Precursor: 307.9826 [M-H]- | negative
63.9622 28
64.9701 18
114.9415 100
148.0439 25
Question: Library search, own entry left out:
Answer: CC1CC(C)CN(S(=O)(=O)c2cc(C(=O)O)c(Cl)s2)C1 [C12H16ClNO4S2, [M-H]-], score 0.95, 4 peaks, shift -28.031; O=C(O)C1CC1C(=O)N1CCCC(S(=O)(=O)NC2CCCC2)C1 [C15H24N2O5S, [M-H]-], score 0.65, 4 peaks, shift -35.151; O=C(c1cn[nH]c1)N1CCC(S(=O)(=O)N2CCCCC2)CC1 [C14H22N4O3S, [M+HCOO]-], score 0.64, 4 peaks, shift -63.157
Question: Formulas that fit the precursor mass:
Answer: C10H12ClNO4S2 (+0.8 ppm), C9H10ClFN3O2PS (-1.7 ppm), C6H8ClF3N3O4P (+1.9 ppm), C7H13ClFNO5S2 (-2.9 ppm), C11H11Cl2FNO2P (+3.3 ppm); 30 CHNOPSFCl formulas within 5 ppm
Question: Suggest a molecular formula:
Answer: C10H12ClNO4S2
Question: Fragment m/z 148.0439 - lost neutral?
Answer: C5HClO2S
Question: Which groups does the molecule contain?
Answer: carboxylic acid; sulfonamide; piperidine; thiophene; aryl chloride
Question: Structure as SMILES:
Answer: C1CCN(S(=O)(=O)c2cc(C(=O)O)c(Cl)s2)CC1
Question: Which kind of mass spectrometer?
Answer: Orbitrap ID-X
Question: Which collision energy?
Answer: NCE 60%
